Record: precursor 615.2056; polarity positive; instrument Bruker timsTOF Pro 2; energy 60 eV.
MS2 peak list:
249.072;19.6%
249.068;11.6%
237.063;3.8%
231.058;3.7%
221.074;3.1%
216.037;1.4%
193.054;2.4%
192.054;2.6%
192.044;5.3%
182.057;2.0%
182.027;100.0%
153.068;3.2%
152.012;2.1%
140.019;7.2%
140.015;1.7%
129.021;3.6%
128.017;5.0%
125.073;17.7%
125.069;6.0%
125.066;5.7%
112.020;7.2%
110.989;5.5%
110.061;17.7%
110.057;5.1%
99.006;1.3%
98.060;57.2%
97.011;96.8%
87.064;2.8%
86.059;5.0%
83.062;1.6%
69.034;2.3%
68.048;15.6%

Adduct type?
[2M+H]+
Top-ranked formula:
C14H17N3O3S
Any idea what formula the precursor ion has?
C28H35N6O6S2+
What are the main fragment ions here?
182.027 C8H8NO2S+, 110.061 C6H8NO+, 98.060 C5H8NO+, 97.011 C5H5S+, 68.048 C4H6N+
Assigned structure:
CC(=O)NCc1ccc(C(=O)NCc2c(C)noc2C)s1
